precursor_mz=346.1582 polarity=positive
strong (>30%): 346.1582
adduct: [M+H]+
neutral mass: 345.1511
formula: C18H23N3O2S
precursor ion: C18H24N3O2S+
instrument: Orbitrap ID-X
collision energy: NCE 20
